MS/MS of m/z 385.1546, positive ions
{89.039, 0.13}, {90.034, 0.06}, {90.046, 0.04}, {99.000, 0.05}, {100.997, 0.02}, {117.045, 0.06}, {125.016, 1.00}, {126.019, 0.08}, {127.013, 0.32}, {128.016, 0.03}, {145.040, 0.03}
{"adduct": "[M+H]+", "neutral_mass": "384.1465", "formula": "C19H21ClN6O", "fragments": "125.016 C7H6Cl+, 89.039 C7H5+", "diagnostic_ions": "125.016 = chlorobenzyl", "rdbe": "12", "groups": "amide; tertiary amine; benzene ring; aryl chloride", "smiles": "CN(C)CCN(Cc1ccc(Cl)cc1)C(=O)c1cccc(-n2cnnn2)c1", "name": "N-[(4-chlorophenyl)methyl]-N-[2-(dimethylamino)ethyl]-3-(1H-1,2,3,4-tetrazol-1-yl)benzamide", "instrument": "Bruker timsTOF Pro 2", "collision_energy": "60 eV", "ccs": "198.6"}
